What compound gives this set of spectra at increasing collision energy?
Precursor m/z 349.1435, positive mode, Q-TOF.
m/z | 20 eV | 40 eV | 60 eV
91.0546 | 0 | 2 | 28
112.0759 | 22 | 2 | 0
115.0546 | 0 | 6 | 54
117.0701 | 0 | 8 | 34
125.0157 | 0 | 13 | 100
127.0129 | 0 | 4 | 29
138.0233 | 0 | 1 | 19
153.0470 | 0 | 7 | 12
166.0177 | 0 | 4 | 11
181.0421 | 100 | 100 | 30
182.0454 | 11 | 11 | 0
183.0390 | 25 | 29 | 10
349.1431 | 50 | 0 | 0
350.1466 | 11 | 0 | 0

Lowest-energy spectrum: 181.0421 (C10H10ClO+) on top. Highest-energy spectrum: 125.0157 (C7H6Cl+) on top.
How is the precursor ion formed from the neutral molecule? [M+H]+. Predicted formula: C17H21ClN4O2. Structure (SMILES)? [nH]1cc(C2CN(C(=O)c3ccc(C(C)C)c(Cl)c3)CC2OC)nn1. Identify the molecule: 4-[(3S,4S)-1-[3-chloro-4-(propan-2-yl)benzoyl]-4-methoxypyrrolidin-3-yl]-1H-1,2,3-triazole.
